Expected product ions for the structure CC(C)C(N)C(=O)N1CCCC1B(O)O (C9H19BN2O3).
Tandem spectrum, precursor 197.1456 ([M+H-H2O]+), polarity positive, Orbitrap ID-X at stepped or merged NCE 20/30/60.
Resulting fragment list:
126.072 : 100%; 70.065 : 30%; 55.054 : 19%; 197.146 : 18%; 82.065 : 13%; 179.135 : 7%; 72.080 : 6%; 46.029 : 6%; 45.014 : 4%; 54.034 : 2%; 98.077 : 2%; 86.003 : 2%
